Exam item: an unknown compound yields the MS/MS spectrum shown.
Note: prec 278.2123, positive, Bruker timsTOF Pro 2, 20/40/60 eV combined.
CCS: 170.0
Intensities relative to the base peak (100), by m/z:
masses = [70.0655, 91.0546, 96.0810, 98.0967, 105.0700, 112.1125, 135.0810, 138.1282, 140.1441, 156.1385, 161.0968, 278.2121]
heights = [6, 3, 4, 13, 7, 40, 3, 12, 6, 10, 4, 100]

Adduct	[M+H]+
Neutral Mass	277.2042
Precursor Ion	C17H28NO2+
Fragments	138.1282 C9H16N+; 112.1125 C7H14N+; 98.0967 C6H12N+
Formula	C17H27NO2
Rdbe	5
Groups	alcohol; tertiary amine; benzene ring; piperidine
Smiles	Cc1ccc(OCC(O)CN2CCC(C)CC2)cc1C
Name	1-(3,4-dimethylphenoxy)-3-(4-methylpiperidin-1-yl)propan-2-ol
